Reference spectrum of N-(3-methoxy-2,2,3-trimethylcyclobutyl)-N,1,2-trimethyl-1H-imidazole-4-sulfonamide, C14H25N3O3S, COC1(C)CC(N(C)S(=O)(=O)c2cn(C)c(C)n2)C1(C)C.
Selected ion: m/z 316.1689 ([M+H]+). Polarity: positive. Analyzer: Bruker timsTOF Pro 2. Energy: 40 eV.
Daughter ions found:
high (over 30%): m/z 95.086 110.097 125.120 159.023 190.065
mid (5 to 30%): m/z 93.070 101.018 109.089 124.112 127.112 143.028
low (up to 5%): m/z 77.039 79.054 82.065 85.066 91.055 94.065 108.081 161.038 177.034
